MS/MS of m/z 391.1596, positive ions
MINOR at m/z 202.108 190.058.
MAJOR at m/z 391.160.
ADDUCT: [M+H]+
NEUTRAL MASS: 390.1528
FORMULA: C17H17F3N8
SMILES: FC(F)(F)c1ccnc(N2CCN(c3ncnc4c3ncn4C3CC3)CC2)n1
INSTRUMENT: Orbitrap ID-X
COLLISION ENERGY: 20% (normalized)
